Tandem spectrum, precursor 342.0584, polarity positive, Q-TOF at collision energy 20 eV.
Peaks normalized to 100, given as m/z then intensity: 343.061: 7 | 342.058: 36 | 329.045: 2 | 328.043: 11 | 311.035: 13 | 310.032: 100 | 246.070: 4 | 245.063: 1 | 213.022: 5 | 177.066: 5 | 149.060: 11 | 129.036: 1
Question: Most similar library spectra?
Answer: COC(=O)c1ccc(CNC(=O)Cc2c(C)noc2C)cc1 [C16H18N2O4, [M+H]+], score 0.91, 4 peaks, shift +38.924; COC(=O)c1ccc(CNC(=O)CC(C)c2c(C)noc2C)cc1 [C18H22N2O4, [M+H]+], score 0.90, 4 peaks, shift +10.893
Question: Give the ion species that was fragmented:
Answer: [M+H]+
Question: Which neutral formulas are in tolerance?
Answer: C19H5F2N5 (-0.5 ppm), C13H15N3O4S2 (+2.1 ppm), C18H13Cl2N3 (+7.2 ppm), C10H14Cl2F5N3 (+7.7 ppm), C10H17ClN3O6P (-9.5 ppm); 106 CHNOPSFCl formulas within 10 ppm
Question: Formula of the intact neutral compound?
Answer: C13H15N3O4S2
Question: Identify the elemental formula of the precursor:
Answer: C13H16N3O4S2+
Question: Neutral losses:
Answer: CH4O (methanol) to 310.032
Question: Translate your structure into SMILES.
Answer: CCc1nnc(NS(=O)(=O)c2ccc(C)c(C(=O)OC)c2)s1
